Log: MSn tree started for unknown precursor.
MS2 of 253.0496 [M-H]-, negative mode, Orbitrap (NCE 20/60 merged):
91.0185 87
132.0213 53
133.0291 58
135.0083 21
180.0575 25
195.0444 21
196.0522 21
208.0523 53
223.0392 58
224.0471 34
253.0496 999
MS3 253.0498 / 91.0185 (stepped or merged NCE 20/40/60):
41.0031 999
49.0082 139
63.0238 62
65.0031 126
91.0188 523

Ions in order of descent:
C15H9O4-, minus C9H6O3 gives C6H3O-
Q: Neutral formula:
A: C15H10O4
Q: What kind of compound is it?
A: Isoflavonoids / Isoflav-2-enes
Q: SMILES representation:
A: O=c1c(-c2ccc(O)cc2)coc2cc(O)ccc12
Q: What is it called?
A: daidzein
